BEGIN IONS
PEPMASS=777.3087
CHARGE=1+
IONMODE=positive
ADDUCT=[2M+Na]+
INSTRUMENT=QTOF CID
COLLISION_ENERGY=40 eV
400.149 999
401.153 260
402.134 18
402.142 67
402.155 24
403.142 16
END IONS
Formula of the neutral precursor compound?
C19H27N3OS2
Identify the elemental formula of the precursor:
C38H54N6NaO2S4+
Which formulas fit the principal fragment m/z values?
400.149 C19H27N3NaOS2+
Degrees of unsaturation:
8
